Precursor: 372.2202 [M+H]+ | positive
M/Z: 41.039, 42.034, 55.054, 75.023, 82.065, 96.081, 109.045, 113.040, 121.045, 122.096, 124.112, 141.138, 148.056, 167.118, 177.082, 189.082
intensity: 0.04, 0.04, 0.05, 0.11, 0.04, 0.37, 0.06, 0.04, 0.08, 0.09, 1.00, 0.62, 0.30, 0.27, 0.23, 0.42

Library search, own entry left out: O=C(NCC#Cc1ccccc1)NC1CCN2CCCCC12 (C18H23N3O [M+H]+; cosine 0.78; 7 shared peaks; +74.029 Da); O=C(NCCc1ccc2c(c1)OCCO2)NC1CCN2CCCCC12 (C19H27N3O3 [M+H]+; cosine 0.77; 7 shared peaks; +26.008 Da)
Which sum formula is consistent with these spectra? C20H26FN5O
Major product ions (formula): 189.082 C11H10FN2+; 167.118 C9H15N2O+; 141.138 C8H17N2+; 124.112 C8H14N+; 96.081 C6H10N+
What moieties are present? tertiary amine; urea; benzene ring; piperidine; pyrrolidine; pyrazole; aryl fluoride
Deduced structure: Cc1nn(-c2ccc(F)cc2)cc1CNC(=O)NC1CCN2CCCCC12
Name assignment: 3-{[1-(4-fluorophenyl)-3-methyl-1H-pyrazol-4-yl]methyl}-1-(octahydroindolizin-1-yl)urea
Instrument: Orbitrap ID-X, MSn scans merged into one pseudo-MS2
Energy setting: stepped or merged NCE 20/30/40/60
